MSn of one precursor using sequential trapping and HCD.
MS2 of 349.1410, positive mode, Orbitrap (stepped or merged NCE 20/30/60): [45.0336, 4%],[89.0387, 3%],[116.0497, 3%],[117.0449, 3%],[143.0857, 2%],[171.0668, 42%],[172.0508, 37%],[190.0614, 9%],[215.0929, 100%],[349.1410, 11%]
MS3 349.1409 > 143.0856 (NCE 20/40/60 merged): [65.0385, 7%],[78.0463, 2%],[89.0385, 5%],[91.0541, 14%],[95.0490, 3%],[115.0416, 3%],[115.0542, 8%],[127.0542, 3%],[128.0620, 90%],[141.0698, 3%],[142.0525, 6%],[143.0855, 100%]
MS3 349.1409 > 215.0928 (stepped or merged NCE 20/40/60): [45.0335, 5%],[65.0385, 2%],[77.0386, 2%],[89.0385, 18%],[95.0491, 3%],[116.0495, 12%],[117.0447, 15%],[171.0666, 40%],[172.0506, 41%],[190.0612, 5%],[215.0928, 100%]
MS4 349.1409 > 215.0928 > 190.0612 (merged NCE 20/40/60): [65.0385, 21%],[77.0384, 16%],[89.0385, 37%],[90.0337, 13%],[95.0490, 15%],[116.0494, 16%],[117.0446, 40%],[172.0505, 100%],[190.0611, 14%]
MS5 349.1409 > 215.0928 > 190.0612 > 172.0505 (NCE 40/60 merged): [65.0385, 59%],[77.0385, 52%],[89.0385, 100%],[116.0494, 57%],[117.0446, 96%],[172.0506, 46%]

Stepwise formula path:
C18H17N6O2+ -(C7H6N2O)-> C11H11N4O+
Which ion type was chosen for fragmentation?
[M+H]+
Proposed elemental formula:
C18H16N6O2
SMILES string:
O=C(NCCn1cc(-c2ccco2)cn1)c1cnn(-c2ccccc2)n1
